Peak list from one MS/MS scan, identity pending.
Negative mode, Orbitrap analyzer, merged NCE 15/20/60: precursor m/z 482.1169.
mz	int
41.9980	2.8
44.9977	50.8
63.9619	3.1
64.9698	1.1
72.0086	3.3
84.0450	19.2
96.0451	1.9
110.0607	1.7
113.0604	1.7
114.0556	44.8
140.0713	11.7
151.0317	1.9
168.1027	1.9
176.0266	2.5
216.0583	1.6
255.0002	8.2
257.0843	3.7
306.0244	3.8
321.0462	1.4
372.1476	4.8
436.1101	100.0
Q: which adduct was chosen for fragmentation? [M+HCOO]-. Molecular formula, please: C20H24ClN3O4S. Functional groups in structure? amide, sulfonamide, benzene ring, piperidine, aryl chloride. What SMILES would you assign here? CC1=C(c2cccc(Cl)c2)S(=O)(=O)N=C1N1CCC(NC(=O)C2CCCO2)CC1. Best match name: N-{1-[5-(3-CHLOROPHENYL)-4-METHYL-1,1-DIOXIDO-3-ISOTHIAZOLYL]-4-PIPERIDINYL}TETRAHYDRO-2-FURANCARBOXAMIDE.
